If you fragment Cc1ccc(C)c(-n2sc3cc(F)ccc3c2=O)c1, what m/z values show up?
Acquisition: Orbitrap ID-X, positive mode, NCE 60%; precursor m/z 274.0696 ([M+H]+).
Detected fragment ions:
abundant [over 30%]: 79.054	91.054	93.070	95.049	103.054	105.070	120.081	121.065
less abundant [5 to 30%]: 44.979	61.011	77.038	106.078	118.065	124.019	150.037	154.996	167.992	226.067	231.052	259.047
